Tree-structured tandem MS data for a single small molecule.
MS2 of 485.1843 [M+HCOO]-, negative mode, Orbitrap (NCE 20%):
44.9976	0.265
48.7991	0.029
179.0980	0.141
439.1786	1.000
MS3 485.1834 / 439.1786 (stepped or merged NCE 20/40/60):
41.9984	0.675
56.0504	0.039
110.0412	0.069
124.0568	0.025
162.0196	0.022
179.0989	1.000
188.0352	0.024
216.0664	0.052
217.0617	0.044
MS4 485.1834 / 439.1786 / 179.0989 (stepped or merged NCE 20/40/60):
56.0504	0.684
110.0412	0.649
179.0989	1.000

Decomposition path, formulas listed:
C24H26FN4O6-, minus CH2O2 gives C23H24FN4O4-, minus C13H12N2O4 gives C10H12FN2-
1. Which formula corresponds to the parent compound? C23H25FN4O4
2. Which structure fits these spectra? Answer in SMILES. c1cc(F)ccc1N1CCN(C(=O)NC2CC(=O)N(c3ccc4c(c3)OCCO4)C2)CC1
